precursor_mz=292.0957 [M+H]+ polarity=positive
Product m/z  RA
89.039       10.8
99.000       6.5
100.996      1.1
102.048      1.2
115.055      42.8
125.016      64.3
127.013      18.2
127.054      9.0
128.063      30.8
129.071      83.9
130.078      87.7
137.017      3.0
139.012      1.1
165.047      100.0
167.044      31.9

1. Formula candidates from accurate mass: C13H13F4NO2 (+0.6 ppm), C13H14ClN5O (-0.9 ppm), C8H11F2N7O3 (-2.5 ppm), C12H19FNO2PS (+9.0 ppm); 41 CHNOPSFCl formulas within 10 ppm
2. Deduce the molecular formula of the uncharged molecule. C13H14ClN5O
3. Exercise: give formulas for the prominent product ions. 165.047 C10H10Cl+, 130.078 C10H10+, 129.071 C10H9+, 128.063 C10H8+, 127.054 C10H7+, 125.016 C7H6Cl+, 115.055 C9H7+, 89.039 C7H5+
4. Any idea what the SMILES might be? O=C(Cn1cnnn1)NC(c1ccc(Cl)cc1)C1CC1
5. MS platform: Bruker timsTOF Pro 2
6. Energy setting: 20/40/60 eV combined
7. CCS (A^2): 177.2
